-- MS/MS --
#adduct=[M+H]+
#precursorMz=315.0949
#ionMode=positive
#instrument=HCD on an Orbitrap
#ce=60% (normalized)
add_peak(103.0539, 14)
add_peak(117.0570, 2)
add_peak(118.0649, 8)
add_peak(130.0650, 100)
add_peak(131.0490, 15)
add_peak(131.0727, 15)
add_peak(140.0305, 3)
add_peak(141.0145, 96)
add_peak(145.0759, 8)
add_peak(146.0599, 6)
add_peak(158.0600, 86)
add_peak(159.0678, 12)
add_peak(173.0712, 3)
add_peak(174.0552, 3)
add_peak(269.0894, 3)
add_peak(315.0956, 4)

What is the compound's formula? C17H12F2N2O2
Report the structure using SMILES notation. O=C(NCc1ccc(-c2ccoc2)nc1)c1c(F)cccc1F
